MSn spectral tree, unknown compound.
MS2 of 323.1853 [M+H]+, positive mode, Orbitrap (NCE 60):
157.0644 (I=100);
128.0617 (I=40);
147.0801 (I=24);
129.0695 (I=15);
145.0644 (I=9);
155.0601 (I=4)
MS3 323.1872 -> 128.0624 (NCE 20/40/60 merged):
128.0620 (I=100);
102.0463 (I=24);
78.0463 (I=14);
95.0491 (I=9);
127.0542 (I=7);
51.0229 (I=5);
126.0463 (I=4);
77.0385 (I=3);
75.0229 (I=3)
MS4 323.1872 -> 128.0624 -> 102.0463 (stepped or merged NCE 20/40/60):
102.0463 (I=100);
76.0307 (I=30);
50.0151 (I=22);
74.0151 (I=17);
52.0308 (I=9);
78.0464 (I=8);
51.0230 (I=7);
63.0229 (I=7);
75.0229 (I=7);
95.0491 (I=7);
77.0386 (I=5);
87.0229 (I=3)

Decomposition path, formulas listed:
C19H23N4O+ -(C9H15N4O)-> C10H8+ -(C2H2)-> C8H6+
Write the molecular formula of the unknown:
C19H22N4O
In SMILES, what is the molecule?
Cn1cnnc1C1CCN(C(=O)c2ccc3c(c2)CCC=C3)CC1
